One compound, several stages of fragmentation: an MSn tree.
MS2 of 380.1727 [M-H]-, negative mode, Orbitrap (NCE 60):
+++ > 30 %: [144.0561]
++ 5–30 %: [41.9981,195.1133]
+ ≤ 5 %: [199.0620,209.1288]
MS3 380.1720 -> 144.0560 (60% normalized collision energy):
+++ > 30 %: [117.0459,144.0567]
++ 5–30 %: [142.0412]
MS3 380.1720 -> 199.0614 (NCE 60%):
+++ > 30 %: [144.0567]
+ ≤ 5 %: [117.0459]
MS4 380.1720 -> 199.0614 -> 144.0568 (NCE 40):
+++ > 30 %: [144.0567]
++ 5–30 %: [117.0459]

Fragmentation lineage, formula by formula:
C20H22N5O3- -(C12H16N2O3)-> C8H6N3-
C20H22N5O3- -(C10H15NO2)-> C10H7N4O- -(C2HNO)-> C8H6N3-
formula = C20H23N5O3
smiles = CC1CC(C)CC2(C1)NC(=O)N(CC(=O)Nc1ccc3nccnc3c1)C2=O
